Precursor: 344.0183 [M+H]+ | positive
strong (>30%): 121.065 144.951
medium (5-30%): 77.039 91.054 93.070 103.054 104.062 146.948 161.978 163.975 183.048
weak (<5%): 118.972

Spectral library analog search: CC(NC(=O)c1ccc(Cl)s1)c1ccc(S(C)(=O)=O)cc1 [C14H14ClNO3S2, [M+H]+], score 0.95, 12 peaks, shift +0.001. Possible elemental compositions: C14H14ClNO3S2 (+1.9 ppm), C10H12F2NO6PS (+5.6 ppm), C15H9N3O3S2 (+7.3 ppm), C11H5F3N5O3P (+8.2 ppm); 113 CHNOPSFCl formulas within 10 ppm. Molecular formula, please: C14H14ClNO3S2. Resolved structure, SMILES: CC(NC(=O)c1sccc1Cl)c1ccc(S(C)(=O)=O)cc1. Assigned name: 3-chloro-N-[1-(4-methanesulfonylphenyl)ethyl]thiophene-2-carboxamide. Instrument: Bruker timsTOF Pro 2. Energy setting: 40 eV. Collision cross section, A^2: 180.6.
